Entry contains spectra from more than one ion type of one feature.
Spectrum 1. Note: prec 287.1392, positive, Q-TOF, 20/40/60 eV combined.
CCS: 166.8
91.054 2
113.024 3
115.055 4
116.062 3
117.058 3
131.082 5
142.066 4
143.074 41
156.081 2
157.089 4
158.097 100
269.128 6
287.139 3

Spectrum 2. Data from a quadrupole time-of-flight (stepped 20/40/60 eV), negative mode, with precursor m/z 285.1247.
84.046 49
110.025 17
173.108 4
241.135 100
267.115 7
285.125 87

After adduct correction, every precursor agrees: 286.1319 from 287.1392 as [M+H]+, 286.1320 from 285.1247 as [M-H]-.
FORMULA: C16H18N2O3
FRAGMENTS: from the [M-H]- precursor, 267.115 C16H15N2O2-; 241.135 C15H17N2O-; 173.108 C11H13N2-; 110.025 C5H4NO2-; 84.046 C4H6NO-
SMILES: Cc1ccc2c(CCNC(=O)C3CC3C(=O)O)c[nH]c2c1
NAME: 2-{[2-(6-methyl-1H-indol-3-yl)ethyl]carbamoyl}cyclopropane-1-carboxylic acid
